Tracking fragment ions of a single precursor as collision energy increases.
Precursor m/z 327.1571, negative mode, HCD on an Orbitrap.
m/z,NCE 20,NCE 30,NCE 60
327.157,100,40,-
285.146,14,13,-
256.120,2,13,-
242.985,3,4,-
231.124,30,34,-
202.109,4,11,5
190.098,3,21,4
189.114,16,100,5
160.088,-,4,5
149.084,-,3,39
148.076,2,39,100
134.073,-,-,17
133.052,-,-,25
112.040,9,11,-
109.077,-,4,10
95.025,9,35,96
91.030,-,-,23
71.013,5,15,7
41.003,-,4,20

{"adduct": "[M-H]-", "fragments": "285.146 C14H17N6O-; 256.120 C13H14N5O-; 231.124 C12H15N4O-; 202.109 C10H12N5-; 190.098 C10H12N3O-; 189.114 C10H13N4-; 134.073 C7H8N3-; 112.040 C5H6NO2-", "formula": "C16H20N6O2", "smiles": "CC(=O)N1CC(C(=O)Nc2cc(C(C)C)nn2-c2ncccn2)C1"}
